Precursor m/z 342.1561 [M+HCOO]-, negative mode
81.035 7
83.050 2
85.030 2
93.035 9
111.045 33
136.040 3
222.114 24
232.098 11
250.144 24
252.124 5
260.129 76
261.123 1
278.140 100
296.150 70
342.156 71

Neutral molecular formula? C15H23NO5
Precursor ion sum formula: C16H24NO7-
Can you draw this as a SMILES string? O=C(NC1CCOC2(CCC2)C1)C1=CC(O)C(O)C(O)C1
Instrument: Bruker timsTOF Pro 2
CE: 20/40/60 eV combined
Collision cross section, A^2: 182.9
